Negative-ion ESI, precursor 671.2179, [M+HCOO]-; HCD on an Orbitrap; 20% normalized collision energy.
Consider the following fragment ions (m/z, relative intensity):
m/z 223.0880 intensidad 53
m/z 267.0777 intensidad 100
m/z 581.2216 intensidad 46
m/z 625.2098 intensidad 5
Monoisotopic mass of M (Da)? 626.2188. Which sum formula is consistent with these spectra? C31H32F2N4O8. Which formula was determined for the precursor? C32H33F2N4O10-. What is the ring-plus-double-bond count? 17. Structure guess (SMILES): CC(=O)NCC1CN(c2ccc(OCC3(O)CCN(c4cc5c(cc4F)c(=O)c(C(=O)O)cn5C4CC4)CC3)c(F)c2)C(=O)O1.
